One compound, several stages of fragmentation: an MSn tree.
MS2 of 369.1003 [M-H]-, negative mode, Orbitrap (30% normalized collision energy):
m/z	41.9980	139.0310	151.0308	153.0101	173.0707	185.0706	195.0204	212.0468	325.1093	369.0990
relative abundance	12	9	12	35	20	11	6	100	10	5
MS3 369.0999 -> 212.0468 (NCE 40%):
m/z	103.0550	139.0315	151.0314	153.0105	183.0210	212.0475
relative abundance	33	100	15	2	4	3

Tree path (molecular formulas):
C20H18ClN2O3- -(C10H7NO)-> C10H11ClNO2-
1. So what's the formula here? C20H19ClN2O3
2. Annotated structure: c1(Cl)ccc(C(CNC(=O)Cc2c[nH]c3ccccc23)CC(=O)O)cc1
